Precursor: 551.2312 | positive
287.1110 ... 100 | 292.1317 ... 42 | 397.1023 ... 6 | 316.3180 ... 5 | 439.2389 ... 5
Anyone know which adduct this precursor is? [2M+Na]+. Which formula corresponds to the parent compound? C12H16N4O3. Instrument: Bruker timsTOF Pro 2. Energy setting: 20 eV. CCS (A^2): 214.6.
